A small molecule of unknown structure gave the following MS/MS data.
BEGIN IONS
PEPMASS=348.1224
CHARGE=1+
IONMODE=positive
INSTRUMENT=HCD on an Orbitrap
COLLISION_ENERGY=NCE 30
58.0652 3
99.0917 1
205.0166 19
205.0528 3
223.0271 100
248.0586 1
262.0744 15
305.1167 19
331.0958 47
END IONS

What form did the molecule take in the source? [M+H]+. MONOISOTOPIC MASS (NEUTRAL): 347.1149. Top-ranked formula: C16H18ClN5O2. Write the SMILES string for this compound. NC(=O)N1CCCN(C(=O)c2ccn(-c3ccc(Cl)cc3)n2)CC1. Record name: 4-[1-(4-chlorophenyl)-1H-pyrazole-3-carbonyl]-1,4-diazepane-1-carboxamide.
